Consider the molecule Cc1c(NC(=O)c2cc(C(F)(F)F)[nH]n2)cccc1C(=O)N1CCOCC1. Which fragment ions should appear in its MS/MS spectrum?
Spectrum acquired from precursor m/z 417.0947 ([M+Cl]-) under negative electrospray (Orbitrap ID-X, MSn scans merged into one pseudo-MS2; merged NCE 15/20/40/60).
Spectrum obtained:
41.998 30
65.014 999
68.996 26
87.005 43
135.017 485
381.118 945
